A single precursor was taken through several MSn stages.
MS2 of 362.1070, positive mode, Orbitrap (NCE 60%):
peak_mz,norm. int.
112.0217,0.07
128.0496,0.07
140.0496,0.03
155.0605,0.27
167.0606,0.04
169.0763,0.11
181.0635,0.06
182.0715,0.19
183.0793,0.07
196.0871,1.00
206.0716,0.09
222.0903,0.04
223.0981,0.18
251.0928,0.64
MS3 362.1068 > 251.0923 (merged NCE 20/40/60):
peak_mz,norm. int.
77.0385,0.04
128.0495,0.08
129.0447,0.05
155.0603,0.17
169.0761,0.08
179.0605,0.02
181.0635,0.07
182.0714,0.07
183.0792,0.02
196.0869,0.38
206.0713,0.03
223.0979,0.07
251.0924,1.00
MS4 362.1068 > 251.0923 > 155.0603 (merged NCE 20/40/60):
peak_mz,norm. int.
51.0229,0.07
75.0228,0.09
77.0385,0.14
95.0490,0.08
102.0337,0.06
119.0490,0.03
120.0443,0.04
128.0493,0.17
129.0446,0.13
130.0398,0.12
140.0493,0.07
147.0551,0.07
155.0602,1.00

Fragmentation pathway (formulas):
C19H16N5OS+ -(C5H5NS)-> C14H11N4O+
1. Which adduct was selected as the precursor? [M+H]+
2. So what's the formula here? C19H15N5OS
3. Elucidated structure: Cc1nn(-c2ccccc2)c2nc3c(cc12)C(=O)NC(c1cccs1)N3
